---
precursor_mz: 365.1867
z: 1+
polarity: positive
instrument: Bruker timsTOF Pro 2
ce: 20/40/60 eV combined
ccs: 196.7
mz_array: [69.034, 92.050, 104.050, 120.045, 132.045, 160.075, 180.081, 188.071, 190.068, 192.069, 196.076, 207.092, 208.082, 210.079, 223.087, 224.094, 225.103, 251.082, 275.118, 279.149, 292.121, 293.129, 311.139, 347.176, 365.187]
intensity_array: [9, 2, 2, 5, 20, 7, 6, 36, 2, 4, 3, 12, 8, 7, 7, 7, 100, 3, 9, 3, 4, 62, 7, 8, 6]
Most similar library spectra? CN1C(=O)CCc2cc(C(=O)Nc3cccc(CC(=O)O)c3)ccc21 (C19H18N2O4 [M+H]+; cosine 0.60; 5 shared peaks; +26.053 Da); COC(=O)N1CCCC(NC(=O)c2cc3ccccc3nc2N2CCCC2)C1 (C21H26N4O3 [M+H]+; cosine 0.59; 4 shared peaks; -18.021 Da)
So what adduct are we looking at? [M+H]+
Computed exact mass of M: 364.1787
Molecular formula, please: C22H24N2O3
Formula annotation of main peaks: 293.129 C18H17N2O2+, 225.103 C14H13N2O+, 188.071 C11H10NO2+
Which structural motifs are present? amide, benzene ring
Resolved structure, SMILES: O=C(Nc1cccc(COCC2CC2)c1)c1cccc(NC(=O)C2CC2)c1
